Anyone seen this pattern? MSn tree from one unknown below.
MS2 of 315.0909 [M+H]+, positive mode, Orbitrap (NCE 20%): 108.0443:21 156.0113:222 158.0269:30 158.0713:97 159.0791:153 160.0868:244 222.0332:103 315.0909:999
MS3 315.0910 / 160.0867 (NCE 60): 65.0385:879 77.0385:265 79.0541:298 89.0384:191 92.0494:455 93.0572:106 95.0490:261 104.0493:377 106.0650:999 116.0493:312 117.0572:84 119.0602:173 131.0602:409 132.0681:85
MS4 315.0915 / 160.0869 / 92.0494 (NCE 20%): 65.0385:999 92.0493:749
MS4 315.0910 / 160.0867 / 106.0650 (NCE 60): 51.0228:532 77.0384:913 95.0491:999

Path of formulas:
C15H15N4O2S+, minus C6H5NO2S gives C9H10N3+, minus C3H4N2 gives C6H6N+
C15H15N4O2S+, minus C6H5NO2S gives C9H10N3+, minus C2H2N2 gives C7H8N+
Give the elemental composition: C15H14N4O2S. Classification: Azoles / Pyrazoles. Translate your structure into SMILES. Nc1ccc(S(=O)(=O)Nc2ccnn2-c2ccccc2)cc1. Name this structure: sulfaphenazole.
